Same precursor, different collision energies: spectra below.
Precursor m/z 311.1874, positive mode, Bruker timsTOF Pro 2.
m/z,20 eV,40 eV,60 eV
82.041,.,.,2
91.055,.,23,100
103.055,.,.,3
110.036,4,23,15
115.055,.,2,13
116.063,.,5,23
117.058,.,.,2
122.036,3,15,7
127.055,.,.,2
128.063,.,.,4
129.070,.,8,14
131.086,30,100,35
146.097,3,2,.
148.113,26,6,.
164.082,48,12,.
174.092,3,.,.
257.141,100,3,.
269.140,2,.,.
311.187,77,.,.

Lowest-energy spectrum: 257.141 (C14H17N4O+) on top. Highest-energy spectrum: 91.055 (C7H7+) on top.
1. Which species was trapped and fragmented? [M+H]+
2. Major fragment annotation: 257.141 C14H17N4O+; 164.082 C8H10N3O+; 148.113 C10H14N+; 131.086 C10H11+; 129.070 C10H9+; 122.036 C5H4N3O+; 116.063 C9H8+; 115.055 C9H7+
3. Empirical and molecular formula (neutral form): C18H22N4O
4. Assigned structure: C(=O)(Nc1cnn(CC2CC2)c1)N1Cc2ccccc2C1CC
